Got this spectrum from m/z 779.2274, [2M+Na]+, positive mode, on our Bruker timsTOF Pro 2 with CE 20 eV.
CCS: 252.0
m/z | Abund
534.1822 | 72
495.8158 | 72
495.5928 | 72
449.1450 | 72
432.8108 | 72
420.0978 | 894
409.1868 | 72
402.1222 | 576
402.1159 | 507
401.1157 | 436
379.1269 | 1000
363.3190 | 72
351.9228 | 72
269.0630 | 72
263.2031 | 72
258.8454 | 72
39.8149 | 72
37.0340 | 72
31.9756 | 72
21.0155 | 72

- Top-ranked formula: C19H17F3N2O3
- Enter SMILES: O=C(CCN1C(=O)COc2ccccc21)N(CC(F)F)c1ccc(F)cc1
